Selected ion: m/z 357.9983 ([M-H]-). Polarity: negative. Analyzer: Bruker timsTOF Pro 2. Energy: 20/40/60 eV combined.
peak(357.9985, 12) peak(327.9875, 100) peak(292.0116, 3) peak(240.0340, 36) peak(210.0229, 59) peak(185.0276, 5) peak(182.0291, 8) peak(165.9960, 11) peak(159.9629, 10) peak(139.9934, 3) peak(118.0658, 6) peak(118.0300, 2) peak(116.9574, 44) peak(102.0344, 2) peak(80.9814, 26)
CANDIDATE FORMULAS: C14H14ClNO4S2 (+0.8 ppm), C11H6F5NO7 (-2.4 ppm), C15H13Cl2FNO2P (+3.0 ppm), C12H2F5N5O3 (-6.1 ppm); 132 CHNOPSFCl formulas within 10 ppm
FORMULA: C14H14ClNO4S2
FRAGMENTS: 327.9875 C13H11ClNO3S2-; 240.0340 C10H10NO4S-; 210.0229 C9H8NO3S-; 116.9574 C4H2ClS-; 80.9814 C4HS-
NEUTRAL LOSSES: CH2O (formaldehyde) to 327.9875
RDBE: 8
SMILES: c1cc(C(=O)NCc2ccc(S(=O)(=O)CCO)cc2)sc1Cl
